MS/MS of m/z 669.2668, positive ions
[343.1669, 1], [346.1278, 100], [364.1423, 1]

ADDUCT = [2M+Na]+
NEUTRAL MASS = 323.1382
FORMULA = C17H17N5O2
INSTRUMENT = Bruker timsTOF Pro 2
COLLISION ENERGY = 20 eV
CCS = 274.5
